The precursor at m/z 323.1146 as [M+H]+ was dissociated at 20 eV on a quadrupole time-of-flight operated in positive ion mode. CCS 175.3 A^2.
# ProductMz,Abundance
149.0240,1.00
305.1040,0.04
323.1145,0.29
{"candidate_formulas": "C11H20Cl2N6O (-0.7 ppm), C17H14N4O3 (+2.3 ppm), C9H18F4N4O2S (-4.1 ppm), C12H23ClN4S2 (+6.4 ppm), C16H18O7 (+6.4 ppm); 62 CHNOPSFCl formulas within 10 ppm", "formula": "C17H14N4O3", "fragments": "305.1040 C17H13N4O2+; 149.0240 C8H5O3+", "neutral_losses": "H2O (water) to 305.1040", "smiles": "c1nnc(-c2ccccc2NC(=O)c2ccc3c(c2)OCO3)n1C", "name": "N-[2-(4-methyl-4H-1,2,4-triazol-3-yl)phenyl]-1,3-dioxaindane-5-carboxamide"}
